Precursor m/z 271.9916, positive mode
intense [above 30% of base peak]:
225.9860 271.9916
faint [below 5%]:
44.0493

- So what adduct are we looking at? [M+H]+
- Neutral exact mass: 270.9844
- What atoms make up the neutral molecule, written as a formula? C10H10BrNO3
- For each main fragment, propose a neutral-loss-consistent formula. 225.9860 C9H9BrNO+
- Annotated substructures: carboxylic acid; secondary amine; benzene ring; aryl bromide
- Translate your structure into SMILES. c1(Br)ccc2c(c1)C(C(=O)O)NCCO2
- Which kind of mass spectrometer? Orbitrap ID-X
- Which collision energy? NCE 20
